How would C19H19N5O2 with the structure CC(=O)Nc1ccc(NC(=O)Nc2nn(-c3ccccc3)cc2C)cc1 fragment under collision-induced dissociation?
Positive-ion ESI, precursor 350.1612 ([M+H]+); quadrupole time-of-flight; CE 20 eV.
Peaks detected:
strong (>30%): 151.0872 200.0826 350.1617
weak (<5%): 174.1035
